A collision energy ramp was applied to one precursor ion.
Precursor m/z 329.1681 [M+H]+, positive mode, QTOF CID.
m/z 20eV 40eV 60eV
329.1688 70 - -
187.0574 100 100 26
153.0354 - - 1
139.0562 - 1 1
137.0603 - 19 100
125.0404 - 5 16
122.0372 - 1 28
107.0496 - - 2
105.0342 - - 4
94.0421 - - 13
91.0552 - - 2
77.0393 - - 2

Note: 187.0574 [C9H9F2O2+] is the top peak at low CE, replaced by 137.0603 [C8H9O2+] once the energy is high.
Identify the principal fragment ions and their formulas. 187.0574 C9H9F2O2+; 137.0603 C8H9O2+
Give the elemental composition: C16H22F2N2O3
Putative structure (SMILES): N(C)C(=O)C1CCCN(Cc2ccc(OC)c(OC(F)F)c2)C1
